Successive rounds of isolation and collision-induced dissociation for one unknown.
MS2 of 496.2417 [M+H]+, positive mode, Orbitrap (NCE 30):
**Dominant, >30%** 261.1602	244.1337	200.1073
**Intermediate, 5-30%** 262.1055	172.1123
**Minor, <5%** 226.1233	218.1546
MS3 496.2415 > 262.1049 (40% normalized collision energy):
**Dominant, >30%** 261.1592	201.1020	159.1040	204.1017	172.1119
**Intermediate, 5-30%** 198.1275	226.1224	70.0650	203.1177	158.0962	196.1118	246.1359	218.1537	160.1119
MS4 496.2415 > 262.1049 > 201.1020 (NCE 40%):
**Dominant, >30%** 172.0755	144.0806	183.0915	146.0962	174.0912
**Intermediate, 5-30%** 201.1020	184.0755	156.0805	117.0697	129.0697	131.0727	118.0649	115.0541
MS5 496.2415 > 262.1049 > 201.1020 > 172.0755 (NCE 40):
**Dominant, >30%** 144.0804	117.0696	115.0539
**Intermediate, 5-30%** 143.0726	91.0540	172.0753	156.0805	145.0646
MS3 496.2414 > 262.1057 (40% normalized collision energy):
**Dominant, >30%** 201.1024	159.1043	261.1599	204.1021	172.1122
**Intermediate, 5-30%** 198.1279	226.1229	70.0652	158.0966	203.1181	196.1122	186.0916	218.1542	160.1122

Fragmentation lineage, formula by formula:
C25H33F3N3O4+ -(C13H18N2O2)-> C12H15F3NO2+
C25H33F3N3O4+ -(C13H18N2O2)-> C12H15F3NO2+
Which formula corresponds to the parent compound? C25H32F3N3O4. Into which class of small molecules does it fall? Indoles and derivatives / Indolecarboxylic acids and derivatives. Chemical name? Silodosin. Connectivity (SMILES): CC(Cc1cc2c(c(C(N)=O)c1)N(CCCO)CC2)NCCOc1ccccc1OCC(F)(F)F.
